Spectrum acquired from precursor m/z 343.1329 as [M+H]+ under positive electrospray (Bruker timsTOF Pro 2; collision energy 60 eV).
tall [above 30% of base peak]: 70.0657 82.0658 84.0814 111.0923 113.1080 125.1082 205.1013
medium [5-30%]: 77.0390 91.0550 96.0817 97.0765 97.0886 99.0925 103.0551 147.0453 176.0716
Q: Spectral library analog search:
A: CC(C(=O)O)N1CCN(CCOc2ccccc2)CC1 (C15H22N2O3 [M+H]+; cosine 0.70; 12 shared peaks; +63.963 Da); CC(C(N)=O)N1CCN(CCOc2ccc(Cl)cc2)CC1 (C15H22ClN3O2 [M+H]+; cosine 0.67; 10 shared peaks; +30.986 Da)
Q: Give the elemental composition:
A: C15H22N2O5S
Q: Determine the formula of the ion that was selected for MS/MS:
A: C15H23N2O5S+
Q: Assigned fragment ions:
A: 205.1013 C8H17N2O2S+, 125.1082 C7H13N2+, 113.1080 C6H13N2+, 111.0923 C6H11N2+, 91.0550 C7H7+, 84.0814 C5H10N+, 82.0658 C5H8N+, 70.0657 C4H8N+
Q: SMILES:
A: CS(=O)(=O)N1CCCN(CCOc2cccc(C(=O)O)c2)CC1
